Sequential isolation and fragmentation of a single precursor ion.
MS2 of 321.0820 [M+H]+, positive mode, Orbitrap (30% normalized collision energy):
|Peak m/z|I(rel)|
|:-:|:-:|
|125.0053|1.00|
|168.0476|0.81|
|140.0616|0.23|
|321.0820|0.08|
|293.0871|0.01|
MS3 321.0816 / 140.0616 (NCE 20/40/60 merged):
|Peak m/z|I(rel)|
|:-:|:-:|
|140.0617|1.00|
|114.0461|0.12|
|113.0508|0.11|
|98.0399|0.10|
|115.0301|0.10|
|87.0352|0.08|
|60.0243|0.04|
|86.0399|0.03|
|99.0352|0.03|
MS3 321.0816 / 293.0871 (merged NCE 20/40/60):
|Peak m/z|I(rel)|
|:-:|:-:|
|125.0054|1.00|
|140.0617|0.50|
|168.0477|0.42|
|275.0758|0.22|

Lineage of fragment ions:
C14H14FN4O2S+, minus C8H7NO2S gives C6H7FN3+
C14H14FN4O2S+, minus CO gives C13H14FN4OS+
Assigned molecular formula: C14H13FN4O2S. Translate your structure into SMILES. Cc1csc(C(=O)N2CCN(c3ncc(F)cn3)C(=O)C2)c1.
